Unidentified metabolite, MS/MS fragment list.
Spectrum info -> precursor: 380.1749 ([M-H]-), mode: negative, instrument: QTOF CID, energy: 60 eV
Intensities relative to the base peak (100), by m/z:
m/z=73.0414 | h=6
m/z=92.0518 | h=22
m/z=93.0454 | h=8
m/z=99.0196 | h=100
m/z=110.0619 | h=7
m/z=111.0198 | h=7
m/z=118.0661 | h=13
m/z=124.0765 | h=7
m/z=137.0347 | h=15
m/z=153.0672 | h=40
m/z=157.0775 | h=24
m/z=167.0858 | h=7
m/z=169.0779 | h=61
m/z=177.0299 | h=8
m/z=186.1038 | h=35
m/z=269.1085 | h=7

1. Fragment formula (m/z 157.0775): C10H9N2-
2. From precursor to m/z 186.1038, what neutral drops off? C9H10N2O3
3. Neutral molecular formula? C20H23N5O3
4. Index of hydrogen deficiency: 12
5. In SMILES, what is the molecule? CC1(C2CC2)NC(=O)N(CC(=O)NCCc2cnn(-c3ccccc3)c2)C1=O
